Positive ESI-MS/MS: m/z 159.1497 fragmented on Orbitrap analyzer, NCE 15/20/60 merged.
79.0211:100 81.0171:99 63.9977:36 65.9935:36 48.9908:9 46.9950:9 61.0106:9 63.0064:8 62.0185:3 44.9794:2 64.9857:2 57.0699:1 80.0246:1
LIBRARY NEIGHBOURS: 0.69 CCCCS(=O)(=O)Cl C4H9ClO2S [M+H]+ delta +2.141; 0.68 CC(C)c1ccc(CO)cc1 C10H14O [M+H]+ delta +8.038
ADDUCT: [M+H]+
FORMULA: C8H18N2O
CLASS: Organic nitrogen compounds > Organonitrogen compounds > Organic nitroso compounds
SMILES: CCCCN(CCCC)N=O
NAME: N-Nitrosodibutylamine
